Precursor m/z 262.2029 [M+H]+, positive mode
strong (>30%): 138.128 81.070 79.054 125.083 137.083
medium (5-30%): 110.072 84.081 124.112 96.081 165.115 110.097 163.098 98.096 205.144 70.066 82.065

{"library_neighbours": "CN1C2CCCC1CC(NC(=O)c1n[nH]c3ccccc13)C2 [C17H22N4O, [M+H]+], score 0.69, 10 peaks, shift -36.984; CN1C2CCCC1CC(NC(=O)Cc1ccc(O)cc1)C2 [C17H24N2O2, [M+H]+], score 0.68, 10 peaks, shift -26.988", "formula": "C14H23N5", "fragments": "138.128 C9H16N+, 137.083 C6H9N4+, 125.083 C5H9N4+, 81.070 C6H9+, 79.054 C6H7+", "diagnostic_ions": "84.081 = tetrahydropyridinium (piperidine type)", "groups": "tertiary amine; piperidine", "smiles": "Cc1nnc(NCC2CCCCN2C2CC2)nc1C", "instrument": "Bruker timsTOF Pro 2", "collision_energy": "40 eV", "ccs": "160.5"}
